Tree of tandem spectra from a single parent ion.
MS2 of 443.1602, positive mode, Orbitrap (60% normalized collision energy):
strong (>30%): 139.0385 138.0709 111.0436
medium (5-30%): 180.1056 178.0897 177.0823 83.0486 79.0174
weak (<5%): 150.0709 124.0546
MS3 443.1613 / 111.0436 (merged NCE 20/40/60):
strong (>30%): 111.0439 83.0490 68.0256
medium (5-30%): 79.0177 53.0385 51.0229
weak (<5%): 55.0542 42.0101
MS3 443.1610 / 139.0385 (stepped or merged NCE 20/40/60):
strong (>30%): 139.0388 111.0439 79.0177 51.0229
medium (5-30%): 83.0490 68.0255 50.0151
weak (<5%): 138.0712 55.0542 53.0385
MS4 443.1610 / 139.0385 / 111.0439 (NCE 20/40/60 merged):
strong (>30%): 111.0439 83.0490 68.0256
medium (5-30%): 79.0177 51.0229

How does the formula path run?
C23H24FN2O6+, minus C17H17FN2O4 gives C6H7O2+
C23H24FN2O6+, minus C16H17FN2O3 gives C7H7O3+, minus CO gives C6H7O2+
1. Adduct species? [M+H]+
2. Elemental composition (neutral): C23H23FN2O6
3. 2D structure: COC(=O)c1ccc(COc2coc(CN3CCN(c4ccccc4F)CC3)cc2=O)o1
